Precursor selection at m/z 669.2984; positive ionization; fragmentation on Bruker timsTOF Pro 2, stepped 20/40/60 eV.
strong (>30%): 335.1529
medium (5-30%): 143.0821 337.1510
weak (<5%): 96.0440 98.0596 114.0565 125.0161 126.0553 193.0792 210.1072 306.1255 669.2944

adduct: [2M+H]+
neutral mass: 334.1448
formula: C18H23ClN2O2
smiles: O=C1CCC(C(=O)NC2CCCC(c3cccc(Cl)c3)C2)CN1
